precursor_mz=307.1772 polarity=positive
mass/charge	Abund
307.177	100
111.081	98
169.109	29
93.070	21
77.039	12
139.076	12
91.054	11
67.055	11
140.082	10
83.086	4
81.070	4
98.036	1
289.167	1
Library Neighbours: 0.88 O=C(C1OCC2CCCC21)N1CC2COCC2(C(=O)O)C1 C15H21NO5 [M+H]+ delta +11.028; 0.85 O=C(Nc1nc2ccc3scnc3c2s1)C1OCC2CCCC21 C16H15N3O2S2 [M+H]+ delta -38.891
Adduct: [M+H]+
Formula: C15H22N4O3
Precursor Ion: C15H23N4O3+
Groups: amide, piperidine
Smiles: CC1(C(=O)N2CCCC(c3nc(=O)[nH][nH]3)C2)CC2CCC1O2
Instrument: Bruker timsTOF Pro 2
Collision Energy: stepped 20/40/60 eV
Ccs: 170.1
